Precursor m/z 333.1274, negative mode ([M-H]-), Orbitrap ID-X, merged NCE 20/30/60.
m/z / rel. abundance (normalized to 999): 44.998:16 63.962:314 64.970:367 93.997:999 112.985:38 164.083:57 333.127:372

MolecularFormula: C17H22N2O3S. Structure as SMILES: CNS(=O)(=O)C1CCN(C(=O)c2ccc3c(c2)CCC=C3)CC1.
